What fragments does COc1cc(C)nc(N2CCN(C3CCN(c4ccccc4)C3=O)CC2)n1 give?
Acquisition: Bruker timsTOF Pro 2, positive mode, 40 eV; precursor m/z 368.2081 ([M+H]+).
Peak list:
106.066:9%;109.077:3%;123.056:4%;
140.083:2%;151.075:3%;160.077:3%;
166.098:100%;173.108:4%;192.114:25%;
203.119:5%;235.156:5%
Ion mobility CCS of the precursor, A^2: 183.9
